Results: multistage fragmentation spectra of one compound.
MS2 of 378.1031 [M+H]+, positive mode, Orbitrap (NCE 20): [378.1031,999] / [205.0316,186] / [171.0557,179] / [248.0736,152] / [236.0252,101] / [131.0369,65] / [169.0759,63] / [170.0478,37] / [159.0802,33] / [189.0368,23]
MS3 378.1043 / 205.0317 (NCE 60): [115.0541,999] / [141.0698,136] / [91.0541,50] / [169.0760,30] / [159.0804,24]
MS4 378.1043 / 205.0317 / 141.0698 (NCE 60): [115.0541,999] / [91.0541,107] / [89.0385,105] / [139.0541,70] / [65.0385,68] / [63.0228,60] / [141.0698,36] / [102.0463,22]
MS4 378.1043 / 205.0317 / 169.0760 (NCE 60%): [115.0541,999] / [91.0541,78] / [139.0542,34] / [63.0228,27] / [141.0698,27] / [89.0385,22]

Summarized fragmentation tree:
C18H21ClN3O2S+, minus C7H12ClN3 gives C11H9O2S+, minus O2S gives C11H9+
{"formula": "C18H20ClN3O2S", "smiles": "Cc1ccc2cc(S(=O)(=O)NCCn3nc(C)c(Cl)c3C)ccc2c1", "name": "N-[2-(4-chloro-3,5-dimethyl-1H-pyrazol-1-yl)ethyl]-6-methyl-2-naphthalenesulfonamide"}
